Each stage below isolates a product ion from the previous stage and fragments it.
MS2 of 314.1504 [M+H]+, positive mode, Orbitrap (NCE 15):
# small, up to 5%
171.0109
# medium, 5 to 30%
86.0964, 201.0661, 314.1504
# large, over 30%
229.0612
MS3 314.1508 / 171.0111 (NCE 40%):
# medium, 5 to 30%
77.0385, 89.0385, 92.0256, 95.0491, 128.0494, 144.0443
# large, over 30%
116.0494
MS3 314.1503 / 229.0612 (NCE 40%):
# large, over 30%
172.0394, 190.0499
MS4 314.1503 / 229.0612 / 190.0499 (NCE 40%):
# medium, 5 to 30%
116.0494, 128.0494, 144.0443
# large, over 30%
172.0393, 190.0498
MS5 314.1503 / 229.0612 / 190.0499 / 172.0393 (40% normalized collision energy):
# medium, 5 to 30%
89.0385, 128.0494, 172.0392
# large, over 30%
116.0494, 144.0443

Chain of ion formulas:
C17H20N3O3+, minus C5H11N gives C12H9N2O3+, minus C2HN gives C10H8NO3+, minus H2O gives C10H6NO2+
formula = C17H19N3O3
smiles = CC1CCN(C(=O)CNC(=O)c2c[nH]c3ccccc3c2=O)C1
